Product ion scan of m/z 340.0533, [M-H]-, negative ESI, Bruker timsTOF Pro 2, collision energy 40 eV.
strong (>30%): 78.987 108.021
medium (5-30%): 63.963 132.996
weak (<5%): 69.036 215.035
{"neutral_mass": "341.0601", "precursor_ion": "C14H15ClN3O3S-", "formula": "C14H16ClN3O3S", "smiles": "CS(=O)(=O)CCC(=O)Nc1cnn(Cc2ccc(Cl)cc2)c1"}
